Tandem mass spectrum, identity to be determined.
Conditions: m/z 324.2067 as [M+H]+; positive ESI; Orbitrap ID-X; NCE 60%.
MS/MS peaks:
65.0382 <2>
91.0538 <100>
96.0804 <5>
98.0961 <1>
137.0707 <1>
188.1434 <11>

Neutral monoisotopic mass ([M+H]+): 324.2067 - 1.0073 = 323.1994 Da
formula_candidates=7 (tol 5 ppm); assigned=C20H25N3O; error=-1.0 ppm; rdbe=10
Formulas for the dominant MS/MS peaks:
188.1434 C13H18N+, loss of C7H8N2O
96.0804 C6H10N+, loss of C14H16N2O
91.0538 C7H7+, loss of C13H19N3O; benzyl/tropylium
Final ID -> O=c1ccc(C2CC2)nn1CC1CCN(Cc2ccccc2)CC1 | C20H25N3O
